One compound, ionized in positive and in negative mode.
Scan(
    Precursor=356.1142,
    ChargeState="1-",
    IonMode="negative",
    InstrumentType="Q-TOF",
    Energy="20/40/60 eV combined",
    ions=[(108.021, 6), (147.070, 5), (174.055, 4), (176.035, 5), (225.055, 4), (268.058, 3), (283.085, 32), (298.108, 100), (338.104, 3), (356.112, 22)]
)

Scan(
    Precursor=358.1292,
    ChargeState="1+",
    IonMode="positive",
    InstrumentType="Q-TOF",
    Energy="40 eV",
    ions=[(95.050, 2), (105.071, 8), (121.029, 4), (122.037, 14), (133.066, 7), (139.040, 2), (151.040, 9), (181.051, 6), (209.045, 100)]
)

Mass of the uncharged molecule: 357.1215 from 356.1142 as [M-H]-, 357.1219 from 358.1292 as [M+H]+.
Formula: C19H19NO6
Fragments: from the [M+H]+ precursor, 209.045 C10H9O5+; 151.040 C8H7O3+; 133.066 C9H9O+; 122.037 C7H6O2+; 105.071 C8H9+
Smiles: COc1ccc(C(=O)NC2COc3ccccc3C2)cc1OCC(=O)O
